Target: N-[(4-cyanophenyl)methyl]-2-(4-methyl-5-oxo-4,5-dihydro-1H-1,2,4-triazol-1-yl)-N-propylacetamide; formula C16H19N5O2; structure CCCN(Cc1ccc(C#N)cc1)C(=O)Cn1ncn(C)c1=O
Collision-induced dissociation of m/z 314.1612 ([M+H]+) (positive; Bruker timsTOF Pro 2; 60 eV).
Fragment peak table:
- high (above 30% of base peak): 89.0393 [C7H5+] / 116.0502 [C8H6N+]
- mid (5-30%): 112.0513 [C4H6N3O+]
